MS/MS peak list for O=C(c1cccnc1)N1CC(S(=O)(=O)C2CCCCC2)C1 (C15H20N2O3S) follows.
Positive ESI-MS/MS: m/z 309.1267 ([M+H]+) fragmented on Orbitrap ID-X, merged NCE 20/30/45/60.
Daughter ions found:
| m/z | Height |
| ----- | ----- |
| 56.049 | 7 |
| 79.041 | 27 |
| 91.054 | 24 |
| 147.055 | 62 |
| 161.071 | 8 |
| 162.078 | 6 |
| 227.048 | 19 |
| 309.126 | 100 |
